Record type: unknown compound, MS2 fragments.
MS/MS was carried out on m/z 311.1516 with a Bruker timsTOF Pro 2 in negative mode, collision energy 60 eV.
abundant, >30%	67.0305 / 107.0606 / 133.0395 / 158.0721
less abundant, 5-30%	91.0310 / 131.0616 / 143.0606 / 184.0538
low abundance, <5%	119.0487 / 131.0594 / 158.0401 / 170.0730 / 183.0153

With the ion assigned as [M-H]-, the free molecule has mass 311.1516 + 1.0073 = 312.1589.
Mass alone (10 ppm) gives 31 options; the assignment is C17H20N4O2, error +0.8 ppm, RDBE 10.
Breaking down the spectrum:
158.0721 C9H8N3-, loss of C8H11NO2
143.0606 C9H7N2-, loss of C8H12N2O2
133.0395 C7H5N2O-, loss of C10H14N2O
131.0616 C8H7N2-, loss of C9H12N2O2
107.0606 C6H7N2-, loss of C11H12N2O2
91.0310 C5H3N2-, loss of C12H16N2O2
67.0305 C3H3N2-, loss of C14H16N2O2
The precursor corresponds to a C17H20N4O2 species with structure N(CC)(CC(=C)C)C(=O)C(=O)Nc1cccc(-n2ccnc2)c1.
